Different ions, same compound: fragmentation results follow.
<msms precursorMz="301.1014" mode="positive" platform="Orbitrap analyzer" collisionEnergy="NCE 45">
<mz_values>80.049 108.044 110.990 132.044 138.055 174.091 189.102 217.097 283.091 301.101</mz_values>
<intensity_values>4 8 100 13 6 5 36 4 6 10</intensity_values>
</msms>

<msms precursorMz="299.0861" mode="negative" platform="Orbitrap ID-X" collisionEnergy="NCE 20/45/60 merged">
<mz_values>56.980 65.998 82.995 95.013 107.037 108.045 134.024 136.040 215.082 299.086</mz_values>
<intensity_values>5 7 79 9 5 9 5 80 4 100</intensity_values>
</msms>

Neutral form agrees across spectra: 300.0941 from 301.1014 as [M+H]+; 300.0934 from 299.0861 as [M-H]-.
{"formula": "C16H16N2O2S", "fragments": "from the [M-H]- precursor, 215.082 C12H11N2O2-; 82.995 C4H3S-", "smiles": "Cc1cc(NC(=O)c2ccsc2)ccc1N1CCCC1=O"}
